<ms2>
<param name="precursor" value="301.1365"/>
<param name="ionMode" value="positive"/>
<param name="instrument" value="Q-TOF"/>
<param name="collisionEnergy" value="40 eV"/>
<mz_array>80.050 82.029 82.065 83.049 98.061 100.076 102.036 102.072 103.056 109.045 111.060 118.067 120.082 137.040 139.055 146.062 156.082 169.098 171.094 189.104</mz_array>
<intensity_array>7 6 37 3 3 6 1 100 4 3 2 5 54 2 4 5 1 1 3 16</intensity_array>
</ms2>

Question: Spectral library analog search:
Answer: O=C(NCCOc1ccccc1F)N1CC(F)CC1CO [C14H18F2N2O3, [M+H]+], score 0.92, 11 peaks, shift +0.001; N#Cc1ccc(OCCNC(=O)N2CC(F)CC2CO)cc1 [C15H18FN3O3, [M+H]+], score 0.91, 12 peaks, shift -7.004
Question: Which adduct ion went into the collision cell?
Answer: [M+H]+
Question: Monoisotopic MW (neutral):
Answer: 300.1285
Question: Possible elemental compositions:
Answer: C7H18F2N8OS (0.0 ppm), C16H22ClFO2 (0.0 ppm), C14H18F2N2O3 (+2.2 ppm), C12H18ClFN6 (+8.9 ppm); 37 CHNOPSFCl formulas within 10 ppm
Question: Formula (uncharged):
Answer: C14H18F2N2O3
Question: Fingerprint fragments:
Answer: 109.045 = fluorobenzyl
Question: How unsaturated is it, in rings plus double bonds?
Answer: 6
Question: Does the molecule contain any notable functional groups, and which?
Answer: alcohol, urea, benzene ring, pyrrolidine, aryl fluoride
Question: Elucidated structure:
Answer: C(O)C1CC(F)CN1C(=O)NCCOc1cccc(F)c1
